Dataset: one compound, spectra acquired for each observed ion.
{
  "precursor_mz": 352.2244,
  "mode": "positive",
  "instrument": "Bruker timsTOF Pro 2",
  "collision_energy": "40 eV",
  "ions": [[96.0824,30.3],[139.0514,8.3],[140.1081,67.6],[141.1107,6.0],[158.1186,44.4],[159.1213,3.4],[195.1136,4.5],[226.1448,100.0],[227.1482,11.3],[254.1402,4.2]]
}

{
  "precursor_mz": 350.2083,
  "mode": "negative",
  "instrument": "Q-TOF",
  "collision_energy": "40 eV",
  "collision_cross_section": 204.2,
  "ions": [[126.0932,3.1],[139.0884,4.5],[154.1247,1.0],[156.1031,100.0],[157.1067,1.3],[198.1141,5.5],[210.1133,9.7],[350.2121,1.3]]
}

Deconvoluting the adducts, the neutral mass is 351.2171 from 352.2244 as [M+H]+, 351.2156 from 350.2083 as [M-H]-.
{"formula": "C18H29N3O4", "fragments": "from the [M-H]- precursor, 210.1133 C11H16NO3-; 198.1141 C10H16NO3-; 156.1031 C8H14NO2-; 139.0884 C7H11N2O-; 126.0932 C7H12NO-", "smiles": "CC(C)(C)c1noc(CCCC(=O)N2CCCC(CCC(=O)O)C2)n1"}
